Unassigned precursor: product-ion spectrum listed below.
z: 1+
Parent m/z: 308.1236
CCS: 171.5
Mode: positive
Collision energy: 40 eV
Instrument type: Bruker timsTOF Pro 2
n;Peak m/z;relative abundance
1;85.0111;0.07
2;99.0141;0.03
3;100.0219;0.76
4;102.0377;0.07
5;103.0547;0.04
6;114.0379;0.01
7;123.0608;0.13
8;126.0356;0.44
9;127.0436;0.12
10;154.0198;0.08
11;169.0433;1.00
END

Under [M+H]+, neutral M equals 308.1236 - 1.0073 = 307.1163 Da.
Of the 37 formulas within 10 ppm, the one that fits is C15H18FN3OS (+2.8 ppm, RDBE 8).
Fragment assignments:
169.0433 C7H9N2OS+, loss of C8H10FN
154.0198 C6H6N2OS+, loss of C9H13FN
123.0608 C8H8F+, loss of C7H11N3OS
103.0547 C8H7+, loss of C7H12FN3OS
100.0219 C4H6NS+, loss of C11H13FN2O
Spectrum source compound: Cc1ncc(C(C)NC(=O)NC(C)c2ccc(F)cc2)s1, C15H18FN3OS.
